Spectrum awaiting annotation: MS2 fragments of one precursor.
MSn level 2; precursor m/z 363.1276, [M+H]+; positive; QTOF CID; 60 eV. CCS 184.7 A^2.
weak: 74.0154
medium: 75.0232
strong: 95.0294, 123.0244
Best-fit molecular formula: C19H20ClFN2O2
Structure, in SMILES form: c1cc(Cl)ccc1C(CNC(=O)c1ccccc1F)N1CCOCC1
